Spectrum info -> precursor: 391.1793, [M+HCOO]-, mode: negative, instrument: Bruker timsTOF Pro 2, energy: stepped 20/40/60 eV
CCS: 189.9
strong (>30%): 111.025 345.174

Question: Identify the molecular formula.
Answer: C18H23FN4O2
Question: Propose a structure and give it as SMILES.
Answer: c1(F)ccc(OCCNC(=O)CN2CCCC(c3ccn[nH]3)C2)cc1
